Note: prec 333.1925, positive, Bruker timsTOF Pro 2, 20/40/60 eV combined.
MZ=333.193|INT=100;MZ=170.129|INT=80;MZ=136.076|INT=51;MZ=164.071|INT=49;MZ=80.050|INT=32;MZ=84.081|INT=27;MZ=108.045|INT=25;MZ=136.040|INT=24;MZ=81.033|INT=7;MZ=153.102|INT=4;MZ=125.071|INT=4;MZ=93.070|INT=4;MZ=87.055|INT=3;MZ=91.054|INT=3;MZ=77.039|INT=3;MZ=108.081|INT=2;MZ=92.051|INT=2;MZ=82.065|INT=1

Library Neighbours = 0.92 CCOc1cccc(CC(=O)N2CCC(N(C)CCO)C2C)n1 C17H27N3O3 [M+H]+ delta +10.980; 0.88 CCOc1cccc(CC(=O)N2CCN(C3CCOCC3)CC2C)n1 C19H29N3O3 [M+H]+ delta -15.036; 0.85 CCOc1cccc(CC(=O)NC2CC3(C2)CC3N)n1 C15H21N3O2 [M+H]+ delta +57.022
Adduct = [M+H]+
Neutral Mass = 332.1848
Candidate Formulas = C17H24N4O3 (+1.2 ppm), C14H28ClF3N2O (+3.0 ppm), C14H28N4O3S (-9.0 ppm); 26 CHNOPSFCl formulas within 10 ppm
Formula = C17H24N4O3
Smiles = CCOc1cccc(CC(=O)N2CCC(N3CCNC3=O)CC2)n1
